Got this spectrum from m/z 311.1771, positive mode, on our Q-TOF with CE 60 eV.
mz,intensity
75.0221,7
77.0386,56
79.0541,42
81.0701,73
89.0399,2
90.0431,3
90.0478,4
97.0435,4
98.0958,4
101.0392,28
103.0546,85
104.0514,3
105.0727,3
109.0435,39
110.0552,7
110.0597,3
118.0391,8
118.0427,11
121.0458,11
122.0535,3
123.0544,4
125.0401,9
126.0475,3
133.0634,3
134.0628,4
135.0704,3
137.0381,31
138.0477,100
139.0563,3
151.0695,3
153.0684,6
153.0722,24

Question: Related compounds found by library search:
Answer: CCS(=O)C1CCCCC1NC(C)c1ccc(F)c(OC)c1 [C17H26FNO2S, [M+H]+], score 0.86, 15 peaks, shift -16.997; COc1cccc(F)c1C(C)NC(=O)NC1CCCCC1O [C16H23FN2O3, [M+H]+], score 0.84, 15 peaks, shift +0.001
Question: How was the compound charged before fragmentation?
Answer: [M+H]+
Question: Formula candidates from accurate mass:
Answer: C16H23FN2O3 (+1.8 ppm), C11H24ClFN6O (+4.5 ppm), C24H22 (-7.5 ppm); 26 CHNOPSFCl formulas within 10 ppm
Question: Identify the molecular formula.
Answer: C16H23FN2O3
Question: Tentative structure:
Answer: COc1cc(C(C)NC(=O)NCC2CCC(O)C2)ccc1F
